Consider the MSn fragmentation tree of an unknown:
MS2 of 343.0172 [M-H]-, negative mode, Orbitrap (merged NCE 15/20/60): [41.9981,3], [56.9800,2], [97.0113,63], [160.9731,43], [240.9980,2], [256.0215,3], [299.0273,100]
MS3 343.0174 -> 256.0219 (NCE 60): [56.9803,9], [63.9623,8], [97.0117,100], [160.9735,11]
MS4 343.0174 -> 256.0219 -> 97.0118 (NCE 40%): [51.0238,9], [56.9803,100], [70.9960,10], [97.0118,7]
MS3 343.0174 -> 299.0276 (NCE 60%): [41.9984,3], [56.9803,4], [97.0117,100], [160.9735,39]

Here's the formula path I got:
C11H11N4O5S2- -(C2HNO3)-> C9H10N3O2S2- -(C4H5N3O2S)-> C5H5S-
C11H11N4O5S2- -(CO2)-> C10H11N4O3S2-
1. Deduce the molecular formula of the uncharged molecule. C11H12N4O5S2
2. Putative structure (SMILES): c1c(S(=O)(=O)Nc2cnn(CC(N)=O)c2)sc(C(=O)O)c1C
